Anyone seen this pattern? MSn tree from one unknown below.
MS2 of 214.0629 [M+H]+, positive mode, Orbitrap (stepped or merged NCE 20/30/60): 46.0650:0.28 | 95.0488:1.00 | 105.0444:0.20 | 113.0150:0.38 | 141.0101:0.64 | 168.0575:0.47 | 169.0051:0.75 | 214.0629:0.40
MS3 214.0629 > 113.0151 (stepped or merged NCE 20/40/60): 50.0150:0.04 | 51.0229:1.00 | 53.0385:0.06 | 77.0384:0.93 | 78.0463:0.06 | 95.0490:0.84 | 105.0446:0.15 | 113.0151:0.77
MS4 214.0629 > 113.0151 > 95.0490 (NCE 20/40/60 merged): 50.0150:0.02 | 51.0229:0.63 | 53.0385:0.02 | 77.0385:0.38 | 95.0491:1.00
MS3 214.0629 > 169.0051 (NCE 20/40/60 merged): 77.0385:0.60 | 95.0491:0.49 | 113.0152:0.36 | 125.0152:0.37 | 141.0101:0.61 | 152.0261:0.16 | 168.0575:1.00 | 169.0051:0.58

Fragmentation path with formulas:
C10H13ClNO2+ -(C4H7NO2)-> C6H6Cl+
C10H13ClNO2+ -(C2H7N)-> C8H6ClO2+
What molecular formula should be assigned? C10H12ClNO2
Proposed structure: CN(C)C(C(=O)O)c1ccccc1Cl
